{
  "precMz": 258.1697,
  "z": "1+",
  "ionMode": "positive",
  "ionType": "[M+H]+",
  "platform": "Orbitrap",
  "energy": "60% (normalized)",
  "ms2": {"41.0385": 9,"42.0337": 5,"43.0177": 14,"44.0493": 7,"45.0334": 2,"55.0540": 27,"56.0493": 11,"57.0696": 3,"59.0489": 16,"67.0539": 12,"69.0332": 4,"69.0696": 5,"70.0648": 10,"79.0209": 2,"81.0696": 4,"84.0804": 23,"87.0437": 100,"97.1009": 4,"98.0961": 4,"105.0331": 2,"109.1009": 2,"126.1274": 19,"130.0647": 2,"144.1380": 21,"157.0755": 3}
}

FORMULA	C13H23NO4
SMILES	CCC1(CO)CCN(C(=O)C2COCCO2)CC1
